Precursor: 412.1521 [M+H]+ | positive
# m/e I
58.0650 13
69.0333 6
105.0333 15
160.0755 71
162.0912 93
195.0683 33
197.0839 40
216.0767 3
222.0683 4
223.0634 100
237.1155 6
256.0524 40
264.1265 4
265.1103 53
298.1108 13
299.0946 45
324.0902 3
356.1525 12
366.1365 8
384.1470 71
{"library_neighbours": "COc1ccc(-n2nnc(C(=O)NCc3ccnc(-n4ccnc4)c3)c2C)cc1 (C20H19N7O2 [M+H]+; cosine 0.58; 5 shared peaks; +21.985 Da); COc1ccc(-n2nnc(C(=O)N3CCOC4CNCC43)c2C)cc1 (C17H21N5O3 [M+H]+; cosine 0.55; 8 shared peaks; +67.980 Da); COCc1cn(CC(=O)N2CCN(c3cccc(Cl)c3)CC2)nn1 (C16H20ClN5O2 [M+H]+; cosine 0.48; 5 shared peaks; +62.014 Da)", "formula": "C21H22ClN5O2", "fragments": "265.1103 C14H18ClN2O+, 223.0634 C11H12ClN2O+, 197.0839 C10H14ClN2+", "rdbe": "13", "groups": "amide; aniline nitrogen; benzene ring; piperazine; aryl chloride", "smiles": "CCC(C(=O)N1CCN(c2cccc(Cl)c2)CC1)n1nnc2ccccc2c1=O", "instrument": "Orbitrap ID-X", "collision_energy": "NCE 15"}
